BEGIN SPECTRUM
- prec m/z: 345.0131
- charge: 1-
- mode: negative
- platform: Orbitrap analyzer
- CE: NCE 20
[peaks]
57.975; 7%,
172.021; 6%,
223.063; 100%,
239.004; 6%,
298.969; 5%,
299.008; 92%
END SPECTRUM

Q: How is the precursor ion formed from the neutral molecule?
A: [M+HCOO]-
Q: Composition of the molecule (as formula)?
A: C12H13ClN2OS2
Q: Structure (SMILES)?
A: O=C(CCSC1=NCCS1)Nc1ccc(Cl)cc1
